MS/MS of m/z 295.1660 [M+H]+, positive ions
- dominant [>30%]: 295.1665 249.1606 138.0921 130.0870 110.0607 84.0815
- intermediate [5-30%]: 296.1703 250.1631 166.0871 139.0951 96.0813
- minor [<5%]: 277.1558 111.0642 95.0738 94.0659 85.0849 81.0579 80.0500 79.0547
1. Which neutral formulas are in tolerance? C15H22N2O4 (+2.6 ppm), C18H21F3 (-2.8 ppm), C15H25ClF2O (+8.6 ppm); 22 CHNOPSFCl formulas within 10 ppm
2. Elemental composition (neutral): C15H22N2O4
3. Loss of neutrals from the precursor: CH2O2 (formic acid (or H2O + CO)) to 249.1606
4. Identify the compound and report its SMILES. Cc1noc(C)c1CC(C)C(=O)NC1(C(=O)O)CCCC1
5. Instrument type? Bruker timsTOF Pro 2
6. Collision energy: 20/40/60 eV combined
7. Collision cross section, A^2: 164.7
